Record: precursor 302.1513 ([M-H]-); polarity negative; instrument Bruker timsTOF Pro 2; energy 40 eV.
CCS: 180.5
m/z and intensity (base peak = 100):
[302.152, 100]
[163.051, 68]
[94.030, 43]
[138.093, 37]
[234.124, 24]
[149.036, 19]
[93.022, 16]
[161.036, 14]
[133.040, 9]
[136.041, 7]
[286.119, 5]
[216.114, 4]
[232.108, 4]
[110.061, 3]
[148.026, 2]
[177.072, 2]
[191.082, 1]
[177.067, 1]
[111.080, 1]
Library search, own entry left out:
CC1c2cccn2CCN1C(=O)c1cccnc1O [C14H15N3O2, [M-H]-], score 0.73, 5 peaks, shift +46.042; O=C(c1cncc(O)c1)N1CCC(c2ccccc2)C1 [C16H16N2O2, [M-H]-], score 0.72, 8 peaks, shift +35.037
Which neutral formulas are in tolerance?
C16H21N3O3 (+0.9 ppm), C12H25F3NO2P (+3.5 ppm), C11H21F4N3O2 (+5.2 ppm); 20 CHNOPSFCl formulas within 10 ppm
Proposed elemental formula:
C16H21N3O3
What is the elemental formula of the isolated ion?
C16H20N3O3-
For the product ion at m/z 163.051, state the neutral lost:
C8H13NO
Write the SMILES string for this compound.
CC1(C)CN(C(=O)C2CC2)CCN1C(=O)c1cncc(O)c1
Library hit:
5-(4-cyclopropanecarbonyl-2,2-dimethylpiperazine-1-carbonyl)pyridin-3-ol
